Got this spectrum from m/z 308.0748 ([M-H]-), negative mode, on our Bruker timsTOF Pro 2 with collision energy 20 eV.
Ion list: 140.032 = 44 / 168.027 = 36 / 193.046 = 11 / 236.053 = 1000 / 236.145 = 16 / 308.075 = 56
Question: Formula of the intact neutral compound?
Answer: C15H13F2NO4
Question: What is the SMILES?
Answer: C(=O)(c1ccoc1)N(CCC(=O)O)Cc1ccc(F)c(F)c1
